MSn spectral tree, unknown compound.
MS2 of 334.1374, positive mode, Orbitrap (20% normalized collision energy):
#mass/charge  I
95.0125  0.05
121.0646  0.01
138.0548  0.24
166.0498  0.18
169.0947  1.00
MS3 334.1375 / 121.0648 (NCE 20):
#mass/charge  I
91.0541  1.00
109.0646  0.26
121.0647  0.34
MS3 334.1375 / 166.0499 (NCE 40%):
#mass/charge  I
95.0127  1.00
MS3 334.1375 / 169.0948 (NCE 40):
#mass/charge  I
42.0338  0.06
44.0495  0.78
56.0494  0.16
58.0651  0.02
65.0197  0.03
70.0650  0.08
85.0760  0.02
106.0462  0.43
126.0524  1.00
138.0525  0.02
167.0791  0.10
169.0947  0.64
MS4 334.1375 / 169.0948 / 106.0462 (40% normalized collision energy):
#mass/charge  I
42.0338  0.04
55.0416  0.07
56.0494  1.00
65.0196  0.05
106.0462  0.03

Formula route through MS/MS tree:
C14H19F3N3O3+, minus C6H11F3N2 gives C8H8NO3+
C14H19F3N3O3+, minus C8H7NO3 gives C6H12F3N2+, minus C2H6FN gives C4H6F2N+
Adduct	[M+H]+
Formula	C14H18F3N3O3
Smiles	C(C)(NC(=O)c1ccoc1)C(=O)N1CCN(CC(F)(F)F)CC1
